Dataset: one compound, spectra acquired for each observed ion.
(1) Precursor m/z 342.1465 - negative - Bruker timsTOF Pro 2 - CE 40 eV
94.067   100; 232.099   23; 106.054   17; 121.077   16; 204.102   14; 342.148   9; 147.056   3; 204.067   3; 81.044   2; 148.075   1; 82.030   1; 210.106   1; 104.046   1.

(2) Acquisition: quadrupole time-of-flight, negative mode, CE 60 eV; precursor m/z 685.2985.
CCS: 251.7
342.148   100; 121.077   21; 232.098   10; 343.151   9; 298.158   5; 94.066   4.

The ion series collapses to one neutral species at 343.1538 from 342.1465 as [M-H]-; 343.1529 from 685.2985 as [2M-H]-.
1. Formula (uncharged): C18H21N3O4
2. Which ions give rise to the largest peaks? from the [2M-H]- precursor, 342.148 C18H20N3O4-; 298.158 C17H20N3O2-; 232.098 C13H14NO3-; 121.077 C7H9N2-
3. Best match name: 1-{[3-(methoxymethyl)phenyl]methyl}-2-(1-methyl-1H-pyrazol-4-yl)-5-oxopyrrolidine-3-carboxylic acid
4. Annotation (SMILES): COCc1cccc(CN2C(=O)CC(C(=O)O)C2c2cnn(C)c2)c1
